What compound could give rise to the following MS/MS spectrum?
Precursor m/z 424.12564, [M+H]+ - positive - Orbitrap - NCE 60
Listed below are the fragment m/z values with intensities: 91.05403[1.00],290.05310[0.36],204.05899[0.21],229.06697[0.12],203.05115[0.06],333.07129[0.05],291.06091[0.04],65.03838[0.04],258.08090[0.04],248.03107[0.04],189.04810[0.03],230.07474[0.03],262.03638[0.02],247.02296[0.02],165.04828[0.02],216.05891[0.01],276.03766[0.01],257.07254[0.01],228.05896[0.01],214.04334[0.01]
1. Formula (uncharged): C21H21N5OS2
2. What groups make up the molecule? ketone; aniline nitrogen; thioether; benzene ring; pyridine; thiophene
3. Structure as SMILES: CC(=O)CSc1nnc(-c2sc3nc(C)cc(C)c3c2N)n1Cc1ccccc1
